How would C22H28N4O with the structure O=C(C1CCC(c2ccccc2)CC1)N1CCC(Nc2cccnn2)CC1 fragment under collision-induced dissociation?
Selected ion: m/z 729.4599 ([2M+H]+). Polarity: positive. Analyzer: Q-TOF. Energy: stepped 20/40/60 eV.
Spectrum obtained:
strong (>30%): 365.234
medium (5-30%): 84.082 179.129
weak (<5%): 159.117
